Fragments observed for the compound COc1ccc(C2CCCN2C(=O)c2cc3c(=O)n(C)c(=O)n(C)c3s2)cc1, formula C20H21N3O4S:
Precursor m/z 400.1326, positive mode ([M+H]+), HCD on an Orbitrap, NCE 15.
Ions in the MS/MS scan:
strong (>30%): 223.0173 292.0752
medium (5-30%): 161.0960 400.1324
